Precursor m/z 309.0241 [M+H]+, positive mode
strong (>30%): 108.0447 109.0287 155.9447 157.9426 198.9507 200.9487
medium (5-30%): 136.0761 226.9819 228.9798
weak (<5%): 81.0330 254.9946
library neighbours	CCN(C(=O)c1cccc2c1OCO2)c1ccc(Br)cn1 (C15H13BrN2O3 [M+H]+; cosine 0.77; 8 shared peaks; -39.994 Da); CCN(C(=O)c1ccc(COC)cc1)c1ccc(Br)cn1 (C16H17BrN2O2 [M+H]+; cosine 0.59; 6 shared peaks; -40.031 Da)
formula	C13H13BrN2O2
fragments	198.9507 C6H4BrN2O+; 109.0287 C6H5O2+; 108.0447 C6H6NO+
smiles	CCN(C(=O)c1occc1C)c1ccc(Br)cn1
instrument	Bruker timsTOF Pro 2
collision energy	40 eV
ccs	158.0
